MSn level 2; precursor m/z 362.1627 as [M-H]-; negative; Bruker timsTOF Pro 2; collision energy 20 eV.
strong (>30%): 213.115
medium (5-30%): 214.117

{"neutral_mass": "363.1695", "formula": "C20H21N5O2", "groups": "methoxy; urea; benzene ring; pyrrolidine", "smiles": "C1CC(c2nc(-c3ccccc3)n[nH]2)N(C(=O)Nc2ccc(OC)cc2)C1", "name": "N-(4-methoxyphenyl)-2-(3-phenyl-1H-1,2,4-triazol-5-yl)pyrrolidine-1-carboxamide"}
